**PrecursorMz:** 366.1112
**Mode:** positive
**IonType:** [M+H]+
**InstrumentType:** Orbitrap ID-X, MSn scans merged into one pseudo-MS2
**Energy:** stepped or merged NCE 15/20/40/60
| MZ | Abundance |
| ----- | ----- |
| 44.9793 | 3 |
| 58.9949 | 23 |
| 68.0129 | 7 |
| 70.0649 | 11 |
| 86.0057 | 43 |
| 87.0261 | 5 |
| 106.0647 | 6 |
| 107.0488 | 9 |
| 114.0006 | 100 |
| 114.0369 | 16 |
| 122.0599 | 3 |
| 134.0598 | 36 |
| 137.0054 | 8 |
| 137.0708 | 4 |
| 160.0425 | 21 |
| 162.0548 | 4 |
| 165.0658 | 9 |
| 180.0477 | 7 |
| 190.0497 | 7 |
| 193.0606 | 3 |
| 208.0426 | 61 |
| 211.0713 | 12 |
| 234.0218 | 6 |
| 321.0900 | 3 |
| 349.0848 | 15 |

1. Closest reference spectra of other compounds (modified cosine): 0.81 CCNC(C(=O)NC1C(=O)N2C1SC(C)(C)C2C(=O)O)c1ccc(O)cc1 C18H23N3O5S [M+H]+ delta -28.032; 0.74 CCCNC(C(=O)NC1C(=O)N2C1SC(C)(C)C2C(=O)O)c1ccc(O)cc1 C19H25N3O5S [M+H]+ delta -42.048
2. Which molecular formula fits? C16H19N3O5S
3. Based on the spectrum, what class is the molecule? Lactams / Beta lactams
4. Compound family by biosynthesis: Amino acids and Peptides; β-lactams; Penicillins
5. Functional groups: carboxylic acid, amide, lactam, phenol, primary amine, thioether, benzene ring
6. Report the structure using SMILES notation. CC1(C)SC2C(NC(=O)C(N)c3ccc(O)cc3)C(=O)N2C1C(=O)O
7. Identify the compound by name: amoxicillin
8. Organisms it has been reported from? Podophyllum peltatum, Arundo donax
